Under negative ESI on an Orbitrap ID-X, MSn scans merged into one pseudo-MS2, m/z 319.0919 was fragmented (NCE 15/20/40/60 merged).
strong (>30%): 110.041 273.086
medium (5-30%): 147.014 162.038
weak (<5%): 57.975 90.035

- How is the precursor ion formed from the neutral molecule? [M+HCOO]-
- Looking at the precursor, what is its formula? C16H16FN2O2S-
- Which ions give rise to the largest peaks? 273.086 C15H14FN2S-, 162.038 C9H8NS-, 147.014 C8H5NS-, 110.041 C6H5FN-, 90.035 C6H4N-, 57.975 CNS-
- Composition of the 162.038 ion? C9H8NS-
- What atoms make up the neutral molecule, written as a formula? C15H15FN2S
- Suggested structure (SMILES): CC(NC(=S)Nc1ccc(F)cc1)c1ccccc1
